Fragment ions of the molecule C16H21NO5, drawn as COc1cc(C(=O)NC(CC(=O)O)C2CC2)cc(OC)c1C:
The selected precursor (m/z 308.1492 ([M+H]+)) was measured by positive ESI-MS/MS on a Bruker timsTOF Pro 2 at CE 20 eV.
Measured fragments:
# s, over 30%
179.071
# m, 5 to 30%
196.098
# w, up to 5%
153.092 / 248.129 / 308.151
